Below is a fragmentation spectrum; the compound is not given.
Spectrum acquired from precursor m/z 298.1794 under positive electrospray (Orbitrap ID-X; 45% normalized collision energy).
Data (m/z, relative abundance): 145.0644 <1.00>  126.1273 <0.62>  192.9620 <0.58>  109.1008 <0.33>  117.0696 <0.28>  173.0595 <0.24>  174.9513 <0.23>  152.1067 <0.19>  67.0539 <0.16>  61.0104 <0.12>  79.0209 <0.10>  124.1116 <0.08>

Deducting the [M+H-H2O]+ adduct from the precursor gives 298.1794 + 17.0033 = 315.1827 Da.
Filtering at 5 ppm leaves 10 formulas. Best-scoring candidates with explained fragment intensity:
C13H26N5O2P +0.9 ppm, 68%
C9H23F2N7O3 -1.1 ppm, 56%
C19H25NO3 -2.4 ppm, 74%
C12H22FN7O2 +2.5 ppm, 68%
The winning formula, C19H25NO3, shows a -2.4 ppm deviation and RDBE 8.
Assign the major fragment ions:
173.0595 C11H9O2+, loss of C8H15N
145.0644 C10H9O+, loss of C9H15NO
126.1273 C8H16N+, loss of C11H8O2
117.0696 C9H9+, loss of C10H15NO2
109.1008 C8H13+, loss of C11H11NO2
These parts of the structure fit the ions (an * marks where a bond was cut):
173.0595 *C(=O)CC(Cc1ccccc1)C(*)=O
126.1273 *N1CC2CCCCC2C1
117.0696 *CC(*)Cc1ccccc1
109.1008 *CC1CCCCC1C*
Answer: Mitiglinide; C19H25NO3; O=C(O)C(CC(=O)N1CC2CCCCC2C1)Cc1ccccc1
